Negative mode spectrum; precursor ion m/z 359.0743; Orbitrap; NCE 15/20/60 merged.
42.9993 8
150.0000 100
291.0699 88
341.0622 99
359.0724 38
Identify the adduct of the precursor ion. [M-H]-
Monoisotopic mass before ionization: 360.0815
Assigned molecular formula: C14H19BCl2N2O4
What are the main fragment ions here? 341.0622 C14H16BCl2N2O3-; 291.0699 C13H13BClN2O3-; 42.9993 BO2-
Propose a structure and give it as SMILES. CC(C)CC(NC(=O)CNC(=O)c1cc(Cl)ccc1Cl)B(O)O
Identified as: Ixazomib
